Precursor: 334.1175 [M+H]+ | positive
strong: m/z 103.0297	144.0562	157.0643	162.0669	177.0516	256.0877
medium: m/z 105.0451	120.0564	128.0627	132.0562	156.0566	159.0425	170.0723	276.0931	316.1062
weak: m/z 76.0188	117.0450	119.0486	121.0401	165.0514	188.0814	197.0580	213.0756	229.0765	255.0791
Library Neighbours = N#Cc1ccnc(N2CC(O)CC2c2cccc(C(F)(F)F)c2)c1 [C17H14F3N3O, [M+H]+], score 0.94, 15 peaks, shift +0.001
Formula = C17H14F3N3O
Smiles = N#Cc1ccc(N2CC(O)CC2c2cccc(C(F)(F)F)c2)nc1
Name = 6-{4-hydroxy-2-[3-(trifluoromethyl)phenyl]pyrrolidin-1-yl}pyridine-3-carbonitrile
Instrument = Bruker timsTOF Pro 2
Collision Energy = 40 eV
Ccs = 176.1
